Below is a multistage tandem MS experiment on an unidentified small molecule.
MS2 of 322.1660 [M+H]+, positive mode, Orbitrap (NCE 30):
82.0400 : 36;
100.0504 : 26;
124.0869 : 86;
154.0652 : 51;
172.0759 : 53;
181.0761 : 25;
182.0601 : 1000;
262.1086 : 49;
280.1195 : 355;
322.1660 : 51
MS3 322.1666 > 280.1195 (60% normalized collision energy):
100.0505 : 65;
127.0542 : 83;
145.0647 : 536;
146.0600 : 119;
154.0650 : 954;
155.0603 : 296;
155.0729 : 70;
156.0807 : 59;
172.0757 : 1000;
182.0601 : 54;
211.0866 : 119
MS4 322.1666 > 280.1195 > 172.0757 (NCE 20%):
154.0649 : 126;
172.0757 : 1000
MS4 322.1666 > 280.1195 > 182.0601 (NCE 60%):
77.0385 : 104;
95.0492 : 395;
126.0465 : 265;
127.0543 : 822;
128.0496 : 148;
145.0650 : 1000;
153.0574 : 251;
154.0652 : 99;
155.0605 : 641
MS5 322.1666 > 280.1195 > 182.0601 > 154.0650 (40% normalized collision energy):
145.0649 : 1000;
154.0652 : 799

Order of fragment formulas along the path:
C18H20N5O+ -(C3H6)-> C15H14N5O+ -(C3H6N4)-> C12H8NO+ -(CO)-> C11H8N+
Question: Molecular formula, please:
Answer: C18H19N5O
Question: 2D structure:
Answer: CC(C)n1ncnc1CNC(=O)c1cncc(-c2ccccc2)c1
